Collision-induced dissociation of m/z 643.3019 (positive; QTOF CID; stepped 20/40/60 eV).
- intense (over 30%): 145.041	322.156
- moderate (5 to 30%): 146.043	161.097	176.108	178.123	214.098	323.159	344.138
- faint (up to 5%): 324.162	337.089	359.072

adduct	[2M+H]+
neutral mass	321.1477
formula	C19H19N3O2
smiles	COc1ccc(C2CCCN2C(=O)c2c[nH]c3ncccc23)cc1
